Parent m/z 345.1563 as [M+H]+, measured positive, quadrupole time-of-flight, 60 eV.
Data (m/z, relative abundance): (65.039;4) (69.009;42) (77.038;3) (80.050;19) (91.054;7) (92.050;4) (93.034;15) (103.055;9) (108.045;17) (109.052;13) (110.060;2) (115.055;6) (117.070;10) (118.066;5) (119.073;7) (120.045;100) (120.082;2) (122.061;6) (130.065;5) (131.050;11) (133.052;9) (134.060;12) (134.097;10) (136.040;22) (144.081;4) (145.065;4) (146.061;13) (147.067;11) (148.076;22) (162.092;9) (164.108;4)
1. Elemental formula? C17H20N4O4
2. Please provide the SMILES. n1c(C)c([N+](=O)[O-])c(C(=O)N2CC(C)(C)Oc3ccccc32)n1CC
